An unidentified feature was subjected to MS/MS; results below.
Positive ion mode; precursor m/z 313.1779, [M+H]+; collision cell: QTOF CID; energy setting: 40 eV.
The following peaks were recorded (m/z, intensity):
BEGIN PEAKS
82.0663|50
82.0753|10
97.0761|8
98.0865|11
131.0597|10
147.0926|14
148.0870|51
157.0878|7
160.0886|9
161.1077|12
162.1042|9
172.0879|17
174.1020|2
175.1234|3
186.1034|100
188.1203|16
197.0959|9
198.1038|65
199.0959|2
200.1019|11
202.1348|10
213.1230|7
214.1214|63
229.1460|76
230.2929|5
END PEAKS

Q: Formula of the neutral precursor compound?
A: C16H20N6O
Q: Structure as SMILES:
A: Cc1cc(C)c(C#N)c(N2CCN(C)C(c3nc(C)no3)C2)n1
